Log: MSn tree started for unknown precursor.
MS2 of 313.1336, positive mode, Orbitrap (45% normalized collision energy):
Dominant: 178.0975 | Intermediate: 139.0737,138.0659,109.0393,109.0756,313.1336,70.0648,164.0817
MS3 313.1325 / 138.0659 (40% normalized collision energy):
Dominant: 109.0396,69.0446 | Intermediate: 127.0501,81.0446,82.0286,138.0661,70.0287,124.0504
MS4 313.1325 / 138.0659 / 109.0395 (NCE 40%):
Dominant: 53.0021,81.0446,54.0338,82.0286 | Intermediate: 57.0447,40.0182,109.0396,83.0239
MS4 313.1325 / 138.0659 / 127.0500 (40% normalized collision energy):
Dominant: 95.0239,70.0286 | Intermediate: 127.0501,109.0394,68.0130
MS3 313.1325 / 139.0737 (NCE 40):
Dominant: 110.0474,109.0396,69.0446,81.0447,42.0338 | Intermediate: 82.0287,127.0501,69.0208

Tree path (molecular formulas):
C13H21N4O3S+, minus C7H13NO2S gives C6H8N3O+, minus CH3N gives C5H5N2O+
C13H21N4O3S+, minus C7H12NO2S gives C6H9N3O+
adduct: [M+H]+
formula: C13H20N4O3S
smiles: COc1ccnc(N2CCC(N(C)S(=O)(=O)C3CC3)C2)n1
